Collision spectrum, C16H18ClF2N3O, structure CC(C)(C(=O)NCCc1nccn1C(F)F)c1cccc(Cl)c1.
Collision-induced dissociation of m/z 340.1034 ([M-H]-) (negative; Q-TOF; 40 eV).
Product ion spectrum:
 ProductMz      Abund
   136.051        100
   153.048         43
   290.106         17
    91.030          8
   157.040          4
